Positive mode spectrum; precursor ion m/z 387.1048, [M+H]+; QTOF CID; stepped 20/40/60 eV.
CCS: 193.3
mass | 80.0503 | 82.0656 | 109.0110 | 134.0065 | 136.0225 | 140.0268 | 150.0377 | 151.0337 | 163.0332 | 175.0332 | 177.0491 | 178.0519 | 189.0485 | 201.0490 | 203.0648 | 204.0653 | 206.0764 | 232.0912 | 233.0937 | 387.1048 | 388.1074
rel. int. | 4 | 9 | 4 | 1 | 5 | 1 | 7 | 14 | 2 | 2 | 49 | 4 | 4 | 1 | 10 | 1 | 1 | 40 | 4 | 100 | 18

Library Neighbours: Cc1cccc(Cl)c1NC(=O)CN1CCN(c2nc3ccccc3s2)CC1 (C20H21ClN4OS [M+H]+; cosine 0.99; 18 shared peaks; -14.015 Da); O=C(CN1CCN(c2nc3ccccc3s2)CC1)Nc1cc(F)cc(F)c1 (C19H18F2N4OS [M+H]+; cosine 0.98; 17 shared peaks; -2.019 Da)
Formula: C19H19ClN4OS
Fragments: 232.0912 C12H14N3S+; 189.0485 C10H9N2S+; 136.0225 C7H6NS+; 82.0656 C5H8N+; 80.0503 C5H6N+
Smiles: O=C(CN1CCN(c2nc3ccccc3s2)CC1)Nc1ccccc1Cl
Name: 2-[4-(1,3-benzothiazol-2-yl)piperazin-1-yl]-N-(2-chlorophenyl)acetamide
